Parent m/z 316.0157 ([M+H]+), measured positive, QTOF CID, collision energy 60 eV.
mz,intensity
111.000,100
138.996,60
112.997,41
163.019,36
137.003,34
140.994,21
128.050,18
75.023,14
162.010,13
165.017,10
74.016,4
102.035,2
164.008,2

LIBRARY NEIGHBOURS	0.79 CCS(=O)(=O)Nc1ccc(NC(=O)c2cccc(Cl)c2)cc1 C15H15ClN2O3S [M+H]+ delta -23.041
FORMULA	C11H10ClN3O4S
FRAGMENTS	163.019 C4H7N2O3S+; 111.000 C6H4Cl+; 75.023 C6H3+; 74.016 C6H2+
SMILES	NC(=O)CS(=O)(=O)Cc1noc(-c2ccc(Cl)cc2)n1
